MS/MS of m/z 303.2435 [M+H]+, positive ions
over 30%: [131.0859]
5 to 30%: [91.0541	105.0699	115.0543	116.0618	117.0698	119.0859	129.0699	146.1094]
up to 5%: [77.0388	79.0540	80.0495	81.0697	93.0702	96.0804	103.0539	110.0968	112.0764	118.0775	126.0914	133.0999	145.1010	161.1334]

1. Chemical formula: C19H30N2O
2. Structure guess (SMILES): CC(C)(C)c1ccc(CCN2CCCC(CC(N)=O)C2)cc1
3. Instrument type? Bruker timsTOF Pro 2
4. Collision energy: 60 eV
5. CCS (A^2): 177.9
